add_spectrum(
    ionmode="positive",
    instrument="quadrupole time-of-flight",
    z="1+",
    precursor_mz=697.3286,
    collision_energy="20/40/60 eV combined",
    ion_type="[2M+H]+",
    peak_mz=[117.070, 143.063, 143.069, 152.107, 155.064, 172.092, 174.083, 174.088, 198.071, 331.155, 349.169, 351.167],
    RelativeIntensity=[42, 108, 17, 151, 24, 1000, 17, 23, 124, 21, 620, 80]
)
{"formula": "C17H24N4O2S", "precursor_ion": "C34H49N8O4S2+", "groups": "alcohol; urea; benzene ring", "smiles": "CC(C)(C)c1nnc(CNC(=O)NC(CO)Cc2ccccc2)s1", "name": "3-[(5-tert-butyl-1,3,4-thiadiazol-2-yl)methyl]-1-(1-hydroxy-3-phenylpropan-2-yl)urea"}
